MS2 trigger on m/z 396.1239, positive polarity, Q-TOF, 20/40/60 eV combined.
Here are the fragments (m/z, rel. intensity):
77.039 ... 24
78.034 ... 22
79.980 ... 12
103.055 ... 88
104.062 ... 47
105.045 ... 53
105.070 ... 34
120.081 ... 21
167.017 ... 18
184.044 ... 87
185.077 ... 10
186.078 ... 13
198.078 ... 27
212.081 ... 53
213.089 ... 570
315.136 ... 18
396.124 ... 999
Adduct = [M+H]+
Precursor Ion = C18H18N7O2S+
Diagnostic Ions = 77.039 = phenyl
Formula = C18H17N7O2S
Smiles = CC(Nc1ccc2nnc(-c3ccccn3)n2n1)c1cccc(S(N)(=O)=O)c1
Name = 3-(1-{[3-(pyridin-2-yl)-[1,2,4]triazolo[4,3-b]pyridazin-6-yl]amino}ethyl)benzene-1-sulfonamide
